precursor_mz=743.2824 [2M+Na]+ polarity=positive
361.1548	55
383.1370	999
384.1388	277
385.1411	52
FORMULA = C22H20N2O3
FRAGMENTS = 383.1370 C22H20N2NaO3+
INSTRUMENT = Bruker timsTOF Pro 2
COLLISION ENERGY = 20/40/60 eV combined
CCS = 271.0
